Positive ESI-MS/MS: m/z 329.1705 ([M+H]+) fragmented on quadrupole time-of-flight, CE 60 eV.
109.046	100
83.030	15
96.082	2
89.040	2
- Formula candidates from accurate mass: C15H24N2O6 (-0.6 ppm), C10H25ClN6O4 (+2.0 ppm), C15H30ClFO2S (-2.1 ppm), C16H25FN2O2S (+3.5 ppm); 41 CHNOPSFCl formulas within 10 ppm
- Suggest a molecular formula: C16H25FN2O2S
- Precursor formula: C16H26FN2O2S+
- Which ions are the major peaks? 109.046 C7H6F+
- Notable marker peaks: 109.046 = fluorobenzyl
- Groups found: tertiary amine; sulfonamide; benzene ring; piperidine; aryl fluoride
- Structure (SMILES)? CCCS(=O)(=O)NCC1CCN(Cc2ccccc2F)CC1
